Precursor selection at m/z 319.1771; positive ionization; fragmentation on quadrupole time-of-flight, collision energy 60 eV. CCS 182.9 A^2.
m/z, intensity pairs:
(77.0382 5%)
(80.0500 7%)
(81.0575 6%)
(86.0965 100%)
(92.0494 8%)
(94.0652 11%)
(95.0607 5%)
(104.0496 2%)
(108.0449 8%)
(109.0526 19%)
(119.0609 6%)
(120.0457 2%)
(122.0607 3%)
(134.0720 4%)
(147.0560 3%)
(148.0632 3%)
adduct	[M+H]+
formula	C16H22N4O3
smiles	Cc1nc(COc2ccc(NC(=O)CN(C)C(C)C)cc2)no1
